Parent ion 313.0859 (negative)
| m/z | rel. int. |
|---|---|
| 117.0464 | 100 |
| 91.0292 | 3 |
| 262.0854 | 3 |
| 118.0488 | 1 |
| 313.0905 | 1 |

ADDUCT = [M-H]-
FORMULA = C16H15ClN4O
FRAGMENTS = 117.0464 C7H5N2-
SMILES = n1ccn2cc(C(=O)Nc3cc(Cl)ccc3N(C)C)ccc12
INSTRUMENT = Bruker timsTOF Pro 2
COLLISION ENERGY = 40 eV
CCS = 174.6
